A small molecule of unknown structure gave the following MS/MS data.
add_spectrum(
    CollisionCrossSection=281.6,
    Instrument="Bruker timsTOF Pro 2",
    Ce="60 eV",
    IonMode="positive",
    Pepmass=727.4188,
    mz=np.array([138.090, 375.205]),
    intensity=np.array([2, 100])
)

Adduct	[2M+Na]+
Formula	C22H28N2O2
Name	N-[bis(3-methylphenyl)methyl]-3-(hydroxymethyl)piperidine-1-carboxamide
Smiles	Cc1cccc(C(NC(=O)N2CCCC(CO)C2)c2cccc(C)c2)c1
